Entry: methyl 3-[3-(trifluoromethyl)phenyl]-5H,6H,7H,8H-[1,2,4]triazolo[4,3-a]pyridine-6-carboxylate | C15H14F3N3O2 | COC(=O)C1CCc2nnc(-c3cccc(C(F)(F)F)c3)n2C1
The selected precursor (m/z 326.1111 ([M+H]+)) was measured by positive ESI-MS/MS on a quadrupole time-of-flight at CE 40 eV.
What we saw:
78.0338 4
95.0603 4
172.0373 11
199.0479 4
226.0596 3
240.0751 5
251.0678 3
252.0752 8
264.0753 3
266.0903 100
294.0861 23
326.1113 55
